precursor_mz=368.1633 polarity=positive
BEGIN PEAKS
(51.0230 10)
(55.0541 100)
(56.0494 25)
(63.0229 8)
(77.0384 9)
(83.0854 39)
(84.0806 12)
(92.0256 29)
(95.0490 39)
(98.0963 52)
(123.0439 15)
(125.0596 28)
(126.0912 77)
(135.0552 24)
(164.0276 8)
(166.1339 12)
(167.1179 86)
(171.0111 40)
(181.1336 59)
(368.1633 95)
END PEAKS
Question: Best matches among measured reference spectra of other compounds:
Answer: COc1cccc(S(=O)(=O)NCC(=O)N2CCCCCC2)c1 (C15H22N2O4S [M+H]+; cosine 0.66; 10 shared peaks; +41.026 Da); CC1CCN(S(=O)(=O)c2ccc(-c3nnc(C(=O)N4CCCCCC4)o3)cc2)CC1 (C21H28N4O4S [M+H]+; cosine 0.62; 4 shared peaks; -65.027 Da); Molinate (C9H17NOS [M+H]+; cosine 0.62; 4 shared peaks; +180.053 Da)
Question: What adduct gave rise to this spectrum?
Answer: [M+H]+
Question: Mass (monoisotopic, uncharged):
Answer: 367.1566
Question: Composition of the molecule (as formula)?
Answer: C17H25N3O4S
Question: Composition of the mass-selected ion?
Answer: C17H26N3O4S+
Question: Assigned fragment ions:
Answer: 181.1336 C10H17N2O+; 171.0111 C7H7O3S+; 167.1179 C9H15N2O+; 126.0912 C7H12NO+; 98.0963 C6H12N+; 95.0490 C6H7O+; 83.0854 C6H11+; 55.0541 C4H7+
Question: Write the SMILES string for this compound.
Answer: COc1ccc(S(=O)(=O)N2CC(NC(=O)N3CCC(C)CC3)C2)cc1
Question: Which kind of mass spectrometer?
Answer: Orbitrap ID-X, MSn scans merged into one pseudo-MS2
Question: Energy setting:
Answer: NCE 20/40/45/60 merged
